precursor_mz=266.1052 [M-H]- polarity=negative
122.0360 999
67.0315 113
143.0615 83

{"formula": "C14H13N5O", "fragments": "143.0615 C9H7N2-, 122.0360 C5H4N3O-, 67.0315 C3H3N2-", "groups": "amide, benzene ring, pyrazole", "name": "N-(4-methyl-1H-pyrazol-3-yl)-3-(1H-pyrazol-1-yl)benzamide", "smiles": "Cc1c[nH]nc1NC(=O)c1cccc(-n2cccn2)c1", "instrument": "Bruker timsTOF Pro 2", "collision_energy": "40 eV", "ccs": "163.8"}
